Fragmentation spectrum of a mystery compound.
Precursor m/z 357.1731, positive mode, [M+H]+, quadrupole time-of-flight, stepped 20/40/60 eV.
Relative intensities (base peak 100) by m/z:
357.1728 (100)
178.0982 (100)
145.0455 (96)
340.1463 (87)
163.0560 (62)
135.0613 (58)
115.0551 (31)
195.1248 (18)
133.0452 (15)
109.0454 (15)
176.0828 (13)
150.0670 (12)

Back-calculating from [M+H]+, 357.1731 - 1.0073 yields a neutral mass of 356.1658 Da.
Against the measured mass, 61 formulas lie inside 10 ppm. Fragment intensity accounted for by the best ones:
C16H22F2N4O3 -0.5 ppm, 100%
C12H21FN10S +0.8 ppm, 95%
C19H21FN4O2 +2.7 ppm, 100%
C14H22ClFN8 +5.1 ppm, 88%
Both C19H21FN4O2 and C16H22F2N4O3 account for the product ions equally. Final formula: C19H21FN4O2 (+2.7 ppm, RDBE 11).
Candidate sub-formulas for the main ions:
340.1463 C19H19FN3O2+, loss of ammonia (H3N)
163.0560 C10H8FO+, loss of C9H14N4O
145.0455 C10H6F+, loss of C9H16N4O2
135.0613 C9H8F+, loss of C10H14N4O2
133.0452 C9H6F+, loss of C10H16N4O2
Fragment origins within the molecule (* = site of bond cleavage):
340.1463 *C(=O)c1c[nH]c(C2CCN(C(=O)C3CC3c3ccccc3F)CC2)n1
163.0560 *C(=O)C1CC1c1ccccc1F
135.0613 *C1CC1c1ccccc1F
133.0452 *C1CC1c1ccccc1F
Taken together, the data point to rac-2-{1-[(1R,2R)-2-(2-fluorophenyl)cyclopropanecarbonyl]piperidin-4-yl}-1H-imidazole-4-carboxamide (C19H21FN4O2; c1(C(N)=O)c[nH]c(C2CCN(C(=O)C3CC3c3ccccc3F)CC2)n1).
